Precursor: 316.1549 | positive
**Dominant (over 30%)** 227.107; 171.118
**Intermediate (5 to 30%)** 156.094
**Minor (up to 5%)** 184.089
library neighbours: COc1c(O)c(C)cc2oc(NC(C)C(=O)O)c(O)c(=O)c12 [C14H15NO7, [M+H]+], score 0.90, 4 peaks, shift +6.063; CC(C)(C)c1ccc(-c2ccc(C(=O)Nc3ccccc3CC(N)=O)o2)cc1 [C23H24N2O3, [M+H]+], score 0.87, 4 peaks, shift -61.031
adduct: [M+H]+
candidate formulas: C11H21N7O2S (-0.4 ppm), C18H21NO4 (+1.8 ppm), C8H22FN7O3S (-4.0 ppm), C16H26FNS2 (-4.6 ppm); 35 CHNOPSFCl formulas within 10 ppm
formula: C18H21NO4
precursor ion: C18H22NO4+
fragments: 227.107 C15H15O2+; 171.118 C13H15+; 156.094 C12H12+
smiles: CC(C)(C)c1ccc(-c2ccc(C(=O)NCCC(=O)O)o2)cc1
instrument: Bruker timsTOF Pro 2
collision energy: 40 eV
ccs: 186.2
